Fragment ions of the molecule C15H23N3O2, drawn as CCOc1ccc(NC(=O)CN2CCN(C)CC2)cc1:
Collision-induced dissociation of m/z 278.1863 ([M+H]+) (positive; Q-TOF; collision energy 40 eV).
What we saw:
mz,intensity
70.065,100
98.084,24
113.108,66
